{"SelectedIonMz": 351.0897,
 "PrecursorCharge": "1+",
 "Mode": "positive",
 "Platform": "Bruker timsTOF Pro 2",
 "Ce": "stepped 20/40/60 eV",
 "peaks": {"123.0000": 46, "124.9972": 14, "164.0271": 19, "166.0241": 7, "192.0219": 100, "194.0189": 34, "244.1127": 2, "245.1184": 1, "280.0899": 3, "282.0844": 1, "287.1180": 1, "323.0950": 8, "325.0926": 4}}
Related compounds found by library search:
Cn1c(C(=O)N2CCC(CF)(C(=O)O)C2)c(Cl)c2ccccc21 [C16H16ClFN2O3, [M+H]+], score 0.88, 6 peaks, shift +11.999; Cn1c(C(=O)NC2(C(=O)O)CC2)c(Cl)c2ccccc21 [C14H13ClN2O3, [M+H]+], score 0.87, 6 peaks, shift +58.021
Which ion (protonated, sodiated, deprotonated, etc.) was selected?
[M+H-NH3]+
Empirical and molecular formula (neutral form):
C20H18ClN3O2
Annotated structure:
Cn1c(C(=O)N2Cc3ccccc3CC2C(N)=O)c(Cl)c2ccccc21
